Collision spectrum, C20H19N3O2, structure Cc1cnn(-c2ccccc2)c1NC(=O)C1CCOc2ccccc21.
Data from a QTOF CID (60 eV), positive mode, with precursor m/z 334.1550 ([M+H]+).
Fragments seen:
# MZ | RelativeIntensity | Annotation
174.1032 | 13 | C10H12N3+
159.0797 | 7 | 
157.0768 | 9 | C10H9N2+
147.0923 | 5 | 
133.0662 | 32 | C9H9O+
132.0698 | 33 | 
130.0659 | 53 | C9H8N+
128.0499 | 7 | C9H6N+
120.0815 | 11 | C8H10N+
119.0615 | 18 | 
115.0552 | 5 | C9H7+
105.0708 | 100 | C8H9+
103.0551 | 28 | C8H7+
92.0502 | 6 | 
79.0554 | 17 | C6H7+
77.0398 | 26 | C6H5+
